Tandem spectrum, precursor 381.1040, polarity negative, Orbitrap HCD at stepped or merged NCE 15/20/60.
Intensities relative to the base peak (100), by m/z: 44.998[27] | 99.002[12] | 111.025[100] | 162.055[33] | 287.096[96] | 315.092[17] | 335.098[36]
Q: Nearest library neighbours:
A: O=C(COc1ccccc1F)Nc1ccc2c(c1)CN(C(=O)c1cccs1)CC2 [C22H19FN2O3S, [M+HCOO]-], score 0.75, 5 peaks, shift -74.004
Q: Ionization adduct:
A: [M+HCOO]-
Q: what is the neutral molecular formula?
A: C15H17FN4O2S
Q: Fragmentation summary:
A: 335.098 C15H16FN4O2S-; 315.092 C15H15N4O2S-; 287.096 C14H15N4OS-; 99.002 C3H3N2S-
Q: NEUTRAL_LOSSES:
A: CH2O2 (formic acid from the adduct) to 335.098
Q: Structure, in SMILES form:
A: Cc1nnc(N2CC(NC(=O)C(C)Oc3ccccc3F)C2)s1
Q: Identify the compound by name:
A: 2-(2-Fluorophenoxy)-N-[1-(5-methyl-1,3,4-thiadiazol-2-yl)azetidin-3-yl]propanamide
